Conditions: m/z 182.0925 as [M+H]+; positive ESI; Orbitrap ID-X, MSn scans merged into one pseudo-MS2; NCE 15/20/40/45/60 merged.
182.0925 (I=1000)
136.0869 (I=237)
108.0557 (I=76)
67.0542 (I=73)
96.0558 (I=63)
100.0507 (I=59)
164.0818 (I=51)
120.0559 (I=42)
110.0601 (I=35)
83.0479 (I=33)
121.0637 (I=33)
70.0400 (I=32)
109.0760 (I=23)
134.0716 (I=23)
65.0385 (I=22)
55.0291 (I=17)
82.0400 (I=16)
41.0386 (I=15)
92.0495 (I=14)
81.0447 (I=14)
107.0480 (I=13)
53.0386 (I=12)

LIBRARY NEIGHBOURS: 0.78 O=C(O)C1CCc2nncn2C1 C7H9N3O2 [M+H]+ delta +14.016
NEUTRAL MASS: 181.0851
FORMULA: C8H11N3O2
FRAGMENTS: 136.0869 C7H10N3+, 108.0557 C5H6N3+, 67.0542 C5H7+
NEUTRAL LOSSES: CH2O2 (formic acid (or H2O + CO)) to 136.0869
GROUPS: carboxylic acid
SMILES: O=C(O)C1CCc2nncn2CC1
